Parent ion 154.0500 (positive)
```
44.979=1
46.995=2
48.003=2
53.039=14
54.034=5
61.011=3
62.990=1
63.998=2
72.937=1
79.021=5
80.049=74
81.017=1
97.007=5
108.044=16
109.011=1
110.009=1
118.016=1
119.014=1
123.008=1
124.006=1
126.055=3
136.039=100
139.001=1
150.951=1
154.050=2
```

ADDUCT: [M+H]+
NEUTRAL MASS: 153.0426
FORMULA: C7H7NO3
NEUTRAL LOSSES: H2O (water) to 136.039, CH2O2 (formic acid (or H2O + CO)) to 108.044
CLASS: Benzoic acids and derivatives
NP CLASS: Amino acids and Peptides / Small peptides
SMILES: c1(C(=O)O)cccc(O)c1N
NAME: 2-Amino-3-hydroxybenzoic acid
REPORTED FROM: Homo sapiens, Streptomyces chartreusis, Streptomyces antibioticus
INSTRUMENT: Orbitrap ID-X
COLLISION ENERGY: merged NCE 20/30/60
